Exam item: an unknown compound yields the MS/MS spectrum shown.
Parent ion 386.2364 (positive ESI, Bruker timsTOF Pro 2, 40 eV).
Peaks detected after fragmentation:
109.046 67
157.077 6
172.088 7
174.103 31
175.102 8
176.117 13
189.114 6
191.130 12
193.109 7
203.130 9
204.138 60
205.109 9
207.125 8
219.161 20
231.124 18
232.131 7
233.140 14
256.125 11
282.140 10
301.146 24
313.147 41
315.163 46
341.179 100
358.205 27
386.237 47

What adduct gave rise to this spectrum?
[M+H]+
What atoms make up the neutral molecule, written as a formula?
C21H28FN5O
Identify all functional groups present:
amide, tertiary amine, aniline nitrogen, benzene ring, pyrrolidine, pyrimidine, aryl fluoride
Identified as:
4-[(3R)-3-(dimethylamino)pyrrolidin-1-yl]-N-[(3-fluorophenyl)methyl]-N,5,6-trimethylpyrimidine-2-carboxamide
Molecular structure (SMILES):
Cc1nc(C(=O)N(C)Cc2cccc(F)c2)nc(N2CCC(N(C)C)C2)c1C
